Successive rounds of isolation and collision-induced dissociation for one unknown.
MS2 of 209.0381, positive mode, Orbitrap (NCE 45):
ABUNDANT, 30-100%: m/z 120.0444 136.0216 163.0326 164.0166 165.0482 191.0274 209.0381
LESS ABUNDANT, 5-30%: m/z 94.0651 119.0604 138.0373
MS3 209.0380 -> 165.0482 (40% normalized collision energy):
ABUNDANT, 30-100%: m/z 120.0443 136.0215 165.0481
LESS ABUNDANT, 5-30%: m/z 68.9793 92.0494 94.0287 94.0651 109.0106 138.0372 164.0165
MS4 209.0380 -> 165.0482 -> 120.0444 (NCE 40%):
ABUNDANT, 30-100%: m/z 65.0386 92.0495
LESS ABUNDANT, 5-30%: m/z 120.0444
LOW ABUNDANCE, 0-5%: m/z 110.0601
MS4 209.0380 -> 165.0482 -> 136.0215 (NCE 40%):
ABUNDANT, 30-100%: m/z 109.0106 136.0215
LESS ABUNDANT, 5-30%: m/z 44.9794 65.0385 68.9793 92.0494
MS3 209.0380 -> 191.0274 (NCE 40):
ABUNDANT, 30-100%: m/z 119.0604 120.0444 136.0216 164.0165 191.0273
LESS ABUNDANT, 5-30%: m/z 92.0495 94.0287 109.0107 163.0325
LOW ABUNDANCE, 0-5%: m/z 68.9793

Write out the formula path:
C9H9N2O2S+ -(CO2)-> C8H9N2S+ -(CH3N)-> C7H6NS+
C9H9N2O2S+ -(H2O)-> C9H7N2OS+
Precursor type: [M+H]+
Which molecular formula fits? C9H8N2O2S
Candidate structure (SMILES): Cc1ncsc1-c1c[nH]cc1C(=O)O
Title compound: 4-(4-methyl-1,3-thiazol-5-yl)-1H-pyrrole-3-carboxylic acid
